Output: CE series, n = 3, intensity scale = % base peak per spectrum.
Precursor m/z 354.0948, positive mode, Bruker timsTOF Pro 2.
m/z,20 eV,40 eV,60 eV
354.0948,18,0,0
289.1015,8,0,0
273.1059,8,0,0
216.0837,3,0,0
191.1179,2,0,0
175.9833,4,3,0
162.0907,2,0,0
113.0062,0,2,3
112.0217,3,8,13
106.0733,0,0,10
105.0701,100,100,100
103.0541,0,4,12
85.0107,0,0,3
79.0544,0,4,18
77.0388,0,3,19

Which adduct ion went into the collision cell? [M+H]+. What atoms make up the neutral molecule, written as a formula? C15H19N3O3S2. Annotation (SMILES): Cc1ccc(CN(C)C(=O)NCc2ccc(S(N)(=O)=O)s2)cc1.
